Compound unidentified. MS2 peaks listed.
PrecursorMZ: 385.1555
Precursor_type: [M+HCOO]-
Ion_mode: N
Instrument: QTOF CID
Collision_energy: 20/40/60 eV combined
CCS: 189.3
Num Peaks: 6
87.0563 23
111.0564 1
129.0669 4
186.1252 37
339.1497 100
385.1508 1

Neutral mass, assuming [M+HCOO]-: 385.1555 - 44.9982 = 340.1573 Da.
formula_candidates=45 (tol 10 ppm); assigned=C15H24N4O3S; error=+1.1 ppm; rdbe=6
My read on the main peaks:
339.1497 C15H23N4O3S-, loss of formic acid from the adduct (CH2O2)
186.1252 C8H16N3O2-, loss of C8H9NO3S
129.0669 C5H9N2O2-, loss of C11H16N2O3S
87.0563 C3H7N2O-, loss of C13H18N2O4S
Assign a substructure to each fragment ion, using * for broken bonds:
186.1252 *N1CCOC(CN(C)CC(N)=O)C1
87.0563 *N(C)CC(N)=O
Note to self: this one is N(Cc1sccc1C)C(=O)N1CCOC(CN(C)CC(N)=O)C1, C15H24N4O3S.
The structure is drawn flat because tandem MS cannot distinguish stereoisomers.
